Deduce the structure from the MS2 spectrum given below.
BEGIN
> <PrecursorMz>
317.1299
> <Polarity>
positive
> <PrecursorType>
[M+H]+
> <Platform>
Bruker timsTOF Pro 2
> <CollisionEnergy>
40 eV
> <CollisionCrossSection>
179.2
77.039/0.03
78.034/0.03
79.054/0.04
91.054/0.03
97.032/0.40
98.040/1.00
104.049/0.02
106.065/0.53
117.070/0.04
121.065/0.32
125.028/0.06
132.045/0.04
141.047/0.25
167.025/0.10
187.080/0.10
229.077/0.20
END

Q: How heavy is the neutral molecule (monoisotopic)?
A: 316.1223
Q: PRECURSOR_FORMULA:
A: C17H18FN2O3+
Q: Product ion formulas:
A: 106.065 C7H8N+; 98.040 C5H5FN+; 97.032 C5H4FN+
Q: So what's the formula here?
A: C17H17FN2O3
Q: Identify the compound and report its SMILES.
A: COC(=O)C(C)C(NC(=O)c1ccncc1F)c1ccccc1
